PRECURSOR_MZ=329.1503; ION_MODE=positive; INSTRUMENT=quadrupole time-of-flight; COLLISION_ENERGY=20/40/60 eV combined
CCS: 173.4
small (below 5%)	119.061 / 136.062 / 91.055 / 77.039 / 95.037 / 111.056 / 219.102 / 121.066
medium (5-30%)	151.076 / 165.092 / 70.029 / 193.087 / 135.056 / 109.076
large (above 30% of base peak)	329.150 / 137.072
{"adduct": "[M+H]+", "formula": "C18H20N2O4", "smiles": "COc1cc(CCC(=O)N2CCOc3ccncc32)cc(OC)c1"}
